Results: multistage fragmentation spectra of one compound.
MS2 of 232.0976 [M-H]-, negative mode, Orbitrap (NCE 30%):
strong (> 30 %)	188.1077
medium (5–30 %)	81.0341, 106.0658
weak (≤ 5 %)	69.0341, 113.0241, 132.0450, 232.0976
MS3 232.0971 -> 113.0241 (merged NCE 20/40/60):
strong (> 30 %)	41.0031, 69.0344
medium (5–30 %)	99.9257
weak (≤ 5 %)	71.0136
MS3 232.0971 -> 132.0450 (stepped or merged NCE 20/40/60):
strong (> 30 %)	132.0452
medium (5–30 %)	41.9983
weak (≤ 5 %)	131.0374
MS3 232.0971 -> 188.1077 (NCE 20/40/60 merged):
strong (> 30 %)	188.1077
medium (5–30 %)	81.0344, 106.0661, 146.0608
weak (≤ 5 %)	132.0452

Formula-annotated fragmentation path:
C13H14NO3- -(C8H9N)-> C5H5O3-
C13H14NO3- -(C5H8O2)-> C8H6NO-
C13H14NO3- -(CO2)-> C12H14NO-
So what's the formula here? C13H15NO3
Can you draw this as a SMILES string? Cc1ccccc1N1CC(C(=O)O)CCC1=O
Which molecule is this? 1-(2-methylphenyl)-6-oxopiperidine-3-carboxylic acid
